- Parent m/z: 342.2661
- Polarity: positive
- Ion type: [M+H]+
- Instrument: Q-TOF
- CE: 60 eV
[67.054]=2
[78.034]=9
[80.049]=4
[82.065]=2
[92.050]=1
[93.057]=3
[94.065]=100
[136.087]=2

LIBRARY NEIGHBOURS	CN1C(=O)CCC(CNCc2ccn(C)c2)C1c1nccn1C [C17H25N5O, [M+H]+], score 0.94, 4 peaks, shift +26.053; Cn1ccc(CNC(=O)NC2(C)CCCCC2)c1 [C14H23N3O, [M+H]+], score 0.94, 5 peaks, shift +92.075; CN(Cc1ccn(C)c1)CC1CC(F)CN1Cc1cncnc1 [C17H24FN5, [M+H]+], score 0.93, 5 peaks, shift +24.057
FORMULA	C20H31N5
PRECURSOR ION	C20H32N5+
SMILES	CC(C)CCn1cccc1CN1CCCC(c2nnc3n2CCC3)C1
